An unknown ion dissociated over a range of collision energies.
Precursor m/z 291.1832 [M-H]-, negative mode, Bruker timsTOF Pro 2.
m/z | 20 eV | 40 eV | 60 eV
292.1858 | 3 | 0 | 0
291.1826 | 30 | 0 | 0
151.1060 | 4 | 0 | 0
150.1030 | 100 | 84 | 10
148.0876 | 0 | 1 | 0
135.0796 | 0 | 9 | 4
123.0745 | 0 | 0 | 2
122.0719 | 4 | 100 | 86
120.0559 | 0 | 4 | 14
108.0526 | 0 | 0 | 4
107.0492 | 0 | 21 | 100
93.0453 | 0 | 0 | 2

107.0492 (C7H7O-) becomes the base peak at high energy, while 150.1030 (C8H12N3-) holds that role at low energy.
- Annotated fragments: 150.1030 C8H12N3-; 122.0719 C6H8N3-; 120.0559 C6H6N3-; 107.0492 C7H7O-
- Which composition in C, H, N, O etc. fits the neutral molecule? C15H24N4O2
- SMILES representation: Cn1nc(C2CCC2)cc1NC(=O)NC1(C)CCOCC1
